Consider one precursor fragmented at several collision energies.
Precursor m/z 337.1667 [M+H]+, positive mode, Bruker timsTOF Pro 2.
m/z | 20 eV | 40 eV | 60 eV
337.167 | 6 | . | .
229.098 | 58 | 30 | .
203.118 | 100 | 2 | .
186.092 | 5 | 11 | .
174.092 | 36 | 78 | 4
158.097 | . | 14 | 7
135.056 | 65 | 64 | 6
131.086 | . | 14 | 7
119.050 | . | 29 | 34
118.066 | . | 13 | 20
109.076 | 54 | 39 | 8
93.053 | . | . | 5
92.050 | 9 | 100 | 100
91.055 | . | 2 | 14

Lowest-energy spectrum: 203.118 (C12H15N2O+) on top. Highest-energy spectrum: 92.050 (C6H6N+) on top.
FORMULA	C19H20N4O2
SMILES	Cc1ccc(-c2nc(CCNC(=O)NCc3ccccn3)co2)cc1
